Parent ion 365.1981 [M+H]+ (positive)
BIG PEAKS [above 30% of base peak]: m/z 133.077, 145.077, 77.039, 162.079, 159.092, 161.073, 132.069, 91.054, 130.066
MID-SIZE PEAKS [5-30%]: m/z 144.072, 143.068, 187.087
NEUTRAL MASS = 364.1899
FORMULA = C21H24N4O2
FRAGMENTS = 162.079 C9H10N2O+; 159.092 C10H11N2+; 145.077 C9H9N2+; 133.077 C8H9N2+; 77.039 C6H5+
DIAGNOSTIC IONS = 91.054 = benzyl/tropylium, 77.039 = phenyl
SMILES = C#CCCC1(CCC(=O)Nc2ccc3c(c2)CCC(=O)N3CC2CC2)N=N1
INSTRUMENT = Bruker timsTOF Pro 2
COLLISION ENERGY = 60 eV
CCS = 198.4
